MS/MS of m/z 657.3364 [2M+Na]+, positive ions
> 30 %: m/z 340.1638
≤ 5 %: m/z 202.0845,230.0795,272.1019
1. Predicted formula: C17H23N3O3
2. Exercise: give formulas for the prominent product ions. 340.1638 C17H23N3NaO3+
3. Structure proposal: C1(c2noc(C(C)NC(=O)c3oc(CC)cc3C)n2)CCCC1
4. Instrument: Bruker timsTOF Pro 2
5. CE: 40 eV
6. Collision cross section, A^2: 256.2
